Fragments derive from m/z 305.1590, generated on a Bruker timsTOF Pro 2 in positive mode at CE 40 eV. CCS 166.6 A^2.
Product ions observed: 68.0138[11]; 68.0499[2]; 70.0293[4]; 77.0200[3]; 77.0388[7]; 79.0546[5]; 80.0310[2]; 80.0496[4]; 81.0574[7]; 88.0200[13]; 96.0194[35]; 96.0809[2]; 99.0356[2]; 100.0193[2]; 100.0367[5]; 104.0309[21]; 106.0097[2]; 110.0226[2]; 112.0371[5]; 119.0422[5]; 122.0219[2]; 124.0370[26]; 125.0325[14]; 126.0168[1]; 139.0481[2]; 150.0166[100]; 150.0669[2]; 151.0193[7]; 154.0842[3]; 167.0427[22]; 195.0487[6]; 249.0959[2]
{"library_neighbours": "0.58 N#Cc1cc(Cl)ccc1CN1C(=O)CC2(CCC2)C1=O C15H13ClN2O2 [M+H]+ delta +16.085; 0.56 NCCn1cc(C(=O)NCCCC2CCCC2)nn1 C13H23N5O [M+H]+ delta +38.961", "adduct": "[M+H]+", "candidate_formulas": "C13H19F3N4O (+2.1 ppm), C11H24F3N2O2P (-3.4 ppm), C12H23F3O5 (+6.5 ppm), C12H21FN4O4 (-9.7 ppm); 23 CHNOPSFCl formulas within 10 ppm", "formula": "C13H19F3N4O", "fragments": "195.0487 C5H6F3N4O+; 150.0166 C5H3F3NO+; 124.0370 C4H5F3N+; 104.0309 C4H4F2N+; 96.0194 C3H2N3O+", "smiles": "CC(C)(C)n1cc(C(=O)N(CC(F)(F)F)C2CCC2)nn1"}
